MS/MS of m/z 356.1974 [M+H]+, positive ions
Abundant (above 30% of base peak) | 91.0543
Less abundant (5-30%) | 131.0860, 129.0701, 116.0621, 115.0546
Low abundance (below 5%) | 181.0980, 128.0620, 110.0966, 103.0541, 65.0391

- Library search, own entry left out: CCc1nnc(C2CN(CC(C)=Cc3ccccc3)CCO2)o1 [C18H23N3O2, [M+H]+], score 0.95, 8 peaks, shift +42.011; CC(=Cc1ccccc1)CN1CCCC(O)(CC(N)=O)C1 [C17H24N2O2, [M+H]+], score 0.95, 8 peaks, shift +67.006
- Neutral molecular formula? C20H25N3O3
- Assign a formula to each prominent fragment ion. 181.0980 C9H13N2O2+, 131.0860 C10H11+, 129.0701 C10H9+, 128.0620 C10H8+, 116.0621 C9H8+, 115.0546 C9H7+, 103.0541 C8H7+, 91.0543 C7H7+
- Anything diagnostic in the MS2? 91.0543 = benzyl/tropylium
- Molecular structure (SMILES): CC12CN(CC(=O)NC(c3ccccc3)C3CC3)CC1(C)C(=O)NC2=O
- Instrument: Bruker timsTOF Pro 2
- Collision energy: 60 eV
- CCS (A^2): 192.1
